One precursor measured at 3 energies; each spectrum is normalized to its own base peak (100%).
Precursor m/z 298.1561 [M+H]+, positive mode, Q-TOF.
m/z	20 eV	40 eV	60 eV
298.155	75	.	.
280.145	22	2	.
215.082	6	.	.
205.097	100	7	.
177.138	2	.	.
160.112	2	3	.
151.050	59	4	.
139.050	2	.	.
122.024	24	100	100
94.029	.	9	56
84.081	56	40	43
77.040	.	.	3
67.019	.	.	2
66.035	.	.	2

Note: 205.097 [C11H13N2O2+] is the top peak at low CE, replaced by 122.024 [C6H4NO2+] once the energy is high.
fragments	280.145 C17H18N3O+; 205.097 C11H13N2O2+; 151.050 C7H7N2O2+; 122.024 C6H4NO2+; 94.029 C5H4NO+; 84.081 C5H10N+
formula	C17H19N3O2
name	3-[3-(phenylamino)piperidine-1-carbonyl]pyridin-2-ol
smiles	O=C(c1cccnc1O)N1CCCC(Nc2ccccc2)C1
